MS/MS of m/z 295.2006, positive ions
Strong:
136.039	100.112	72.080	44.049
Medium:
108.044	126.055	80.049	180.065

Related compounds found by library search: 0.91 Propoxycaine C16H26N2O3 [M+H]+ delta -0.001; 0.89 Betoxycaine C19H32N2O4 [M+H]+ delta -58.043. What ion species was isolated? [M+H]+. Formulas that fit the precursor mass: C11H27ClN6O (-0.6 ppm), C9H23FN8O2 (+1.8 ppm), C16H29ClF2 (+2.5 ppm), C16H26N2O3 (-3.5 ppm), C14H25F3N2O (+4.8 ppm); 7 CHNOPSFCl formulas within 5 ppm. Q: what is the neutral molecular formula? C16H26N2O3. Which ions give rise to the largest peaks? 180.065 C9H10NO3+; 136.039 C7H6NO2+; 126.055 C6H8NO2+; 108.044 C6H6NO+; 100.112 C6H14N+; 80.049 C5H6N+; 72.080 C4H10N+; 44.049 C2H6N+. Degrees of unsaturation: 5. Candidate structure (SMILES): CCCOc1ccc(C(=O)OCCN(CC)CC)cc1N. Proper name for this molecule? proparacaine. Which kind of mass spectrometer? Orbitrap ID-X. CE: NCE 60.
